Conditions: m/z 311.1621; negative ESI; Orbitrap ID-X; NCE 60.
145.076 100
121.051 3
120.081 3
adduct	[M-H]-
neutral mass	312.1699
formula	C16H20N6O
precursor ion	C16H19N6O-
groups	alcohol; aniline nitrogen; benzene ring; pyrazole; pyrimidine
smiles	Cc1cc(C)cc(Nc2nc(NCCO)c3cnn(C)c3n2)c1
